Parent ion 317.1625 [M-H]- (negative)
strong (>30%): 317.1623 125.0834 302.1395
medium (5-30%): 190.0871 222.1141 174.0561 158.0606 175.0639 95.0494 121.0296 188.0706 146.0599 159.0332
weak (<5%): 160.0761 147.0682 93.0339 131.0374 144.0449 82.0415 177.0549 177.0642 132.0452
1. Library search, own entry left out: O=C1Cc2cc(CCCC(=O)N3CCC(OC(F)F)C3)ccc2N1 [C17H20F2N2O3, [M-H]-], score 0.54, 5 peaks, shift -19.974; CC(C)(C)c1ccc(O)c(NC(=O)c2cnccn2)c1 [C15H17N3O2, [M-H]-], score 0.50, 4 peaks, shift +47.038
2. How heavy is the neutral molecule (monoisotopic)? 318.1692
3. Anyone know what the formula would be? C16H22N4O3
4. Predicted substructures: amide; methoxy; benzene ring
5. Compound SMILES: COc1ccc(OC)c(CCC(=O)N(C)Cc2nc(C)n[nH]2)c1
6. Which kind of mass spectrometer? Bruker timsTOF Pro 2
7. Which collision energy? 20/40/60 eV combined
8. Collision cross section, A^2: 175.8
